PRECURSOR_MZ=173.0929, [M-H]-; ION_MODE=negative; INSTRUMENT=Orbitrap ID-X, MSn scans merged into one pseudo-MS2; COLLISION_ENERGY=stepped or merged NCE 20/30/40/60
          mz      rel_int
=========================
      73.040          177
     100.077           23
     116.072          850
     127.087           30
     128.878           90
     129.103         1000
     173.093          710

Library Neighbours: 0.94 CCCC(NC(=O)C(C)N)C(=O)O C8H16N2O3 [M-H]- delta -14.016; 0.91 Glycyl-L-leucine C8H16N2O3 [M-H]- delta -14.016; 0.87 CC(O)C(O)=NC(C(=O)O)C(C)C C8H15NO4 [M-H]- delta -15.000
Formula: C7H14N2O3
Fragments: 129.103 C6H13N2O-; 127.087 C6H11N2O-; 116.072 C5H10NO2-; 73.040 C2H5N2O-
Groups: carboxylic acid, amide, primary amine
Smiles: O=C(O)C(NC(=O)CN)C(C)C
Name: Glycyl-L-valine
